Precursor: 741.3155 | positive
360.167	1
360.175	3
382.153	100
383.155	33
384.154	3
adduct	[2M+Na]+
neutral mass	359.1634
formula	C22H21N3O2
fragments	382.153 C22H21N3NaO2+
instrument	Bruker timsTOF Pro 2
collision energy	20/40/60 eV combined
ccs	268.9
